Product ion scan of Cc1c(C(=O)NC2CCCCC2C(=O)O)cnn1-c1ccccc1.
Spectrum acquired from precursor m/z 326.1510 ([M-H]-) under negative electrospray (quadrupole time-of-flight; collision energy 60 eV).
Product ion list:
81.046	100	C4H5N2-
92.051	999	C6H6N-
116.051	67
130.065	23
157.077	171	C10H9N2-
183.056	24	C11H7N2O-
CCS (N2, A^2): 187.5
